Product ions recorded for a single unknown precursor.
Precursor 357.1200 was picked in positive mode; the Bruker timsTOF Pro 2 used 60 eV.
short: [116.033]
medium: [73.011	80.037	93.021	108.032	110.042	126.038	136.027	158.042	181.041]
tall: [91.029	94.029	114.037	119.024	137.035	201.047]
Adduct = [M+H]+
Formula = C15H18F2N4O2S
Smiles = Cc1cnc(CCN(C)C(=O)Nc2cccc(OCC(F)F)n2)s1
